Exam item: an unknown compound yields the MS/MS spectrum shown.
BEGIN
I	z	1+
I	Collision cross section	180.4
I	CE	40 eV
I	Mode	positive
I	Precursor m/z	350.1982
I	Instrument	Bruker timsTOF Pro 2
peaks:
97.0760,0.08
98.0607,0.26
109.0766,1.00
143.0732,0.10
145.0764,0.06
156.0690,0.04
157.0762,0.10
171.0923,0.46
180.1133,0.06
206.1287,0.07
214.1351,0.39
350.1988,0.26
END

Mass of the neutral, [M+H]+ basis: 350.1982 - 1.0073 = 349.1909 Da
The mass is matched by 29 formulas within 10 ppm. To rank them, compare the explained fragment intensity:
C17H24FN5O2 -1.4 ppm, 100%
C20H23N5O +1.9 ppm, 100%
C18H28N3O2P -2.8 ppm, 100%
Parsimony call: C20H23N5O (+1.9 ppm, RDBE 12) beats C17H24FN5O2, which covers the fragments equally but needs more heteroatom kinds.
Interpreting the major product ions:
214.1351 C13H16N3+, loss of C7H8N2O
206.1287 C11H16N3O+, loss of C9H8N2
180.1133 C9H14N3O+, loss of C11H10N2
171.0923 C11H11N2+, loss of C9H13N3O
157.0762 C10H9N2+, loss of C10H15N3O
145.0764 C9H9N2+, loss of C11H15N3O
109.0766 C6H9N2+, loss of C14H15N3O
98.0607 C5H8NO+, loss of C15H16N4
97.0760 C5H9N2+, loss of C15H15N3O
Cleaved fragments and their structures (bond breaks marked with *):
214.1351 *N1CCN(c2ccnc3ccccc23)CC1
206.1287 *CCN(CC*)C(=O)Cn1nc(C)cc1C
145.0764 *N(*)c1ccnc2ccccc12
109.0766 *Cn1nc(C)cc1C
Identified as Cc1cc(C)n(CC(=O)N2CCN(c3ccnc4ccccc34)CC2)n1 (molecular formula C20H23N5O).
